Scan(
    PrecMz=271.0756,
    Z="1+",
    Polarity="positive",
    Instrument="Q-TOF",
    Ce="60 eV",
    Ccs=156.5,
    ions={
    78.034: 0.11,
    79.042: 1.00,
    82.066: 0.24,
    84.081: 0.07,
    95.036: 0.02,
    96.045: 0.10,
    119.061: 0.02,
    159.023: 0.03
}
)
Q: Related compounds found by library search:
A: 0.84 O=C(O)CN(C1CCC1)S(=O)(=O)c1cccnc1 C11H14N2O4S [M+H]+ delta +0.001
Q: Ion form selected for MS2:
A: [M+H]+
Q: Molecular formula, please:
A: C11H14N2O4S
Q: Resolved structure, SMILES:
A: CC1CCC(C(=O)O)N1S(=O)(=O)c1cccnc1
